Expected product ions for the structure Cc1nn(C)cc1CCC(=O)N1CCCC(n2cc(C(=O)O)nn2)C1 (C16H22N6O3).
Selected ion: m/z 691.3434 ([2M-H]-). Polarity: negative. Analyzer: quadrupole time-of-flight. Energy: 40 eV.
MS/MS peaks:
123.0926 : 6; 149.0717 : 6; 273.1727 : 5; 301.1789 : 100
Ion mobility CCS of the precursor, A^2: 252.8
